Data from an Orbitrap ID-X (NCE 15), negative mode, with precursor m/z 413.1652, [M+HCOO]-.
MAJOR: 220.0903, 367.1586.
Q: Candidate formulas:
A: C20H24N4OS (-0.2 ppm), C21H30Cl2O (-1.0 ppm), C17H22F2N4O3 (+2.7 ppm), C22H25ClN2O (+4.0 ppm); 36 CHNOPSFCl formulas within 5 ppm
Q: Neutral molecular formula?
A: C20H24N4OS
Q: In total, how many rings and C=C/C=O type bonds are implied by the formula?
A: 11
Q: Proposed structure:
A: CSCCC(NC(=O)NCCc1ccccc1)c1nc2ccccc2[nH]1
